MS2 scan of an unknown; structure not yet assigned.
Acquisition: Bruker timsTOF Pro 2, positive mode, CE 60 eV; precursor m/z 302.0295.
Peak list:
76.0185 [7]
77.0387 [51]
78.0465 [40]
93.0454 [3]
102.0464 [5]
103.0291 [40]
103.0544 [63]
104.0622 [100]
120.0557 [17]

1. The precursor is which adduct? [M+H]+
2. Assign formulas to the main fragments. 120.0557 C6H6N3+, 104.0622 C8H8+, 103.0544 C8H7+, 103.0291 C6H3N2+, 102.0464 C8H6+, 78.0465 C6H6+, 77.0387 C6H5+, 76.0185 C5H2N+
3. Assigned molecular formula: C14H12BrN3
4. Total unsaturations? 10
5. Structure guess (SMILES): CC(Nc1ccc(C#N)cn1)c1ccccc1Br
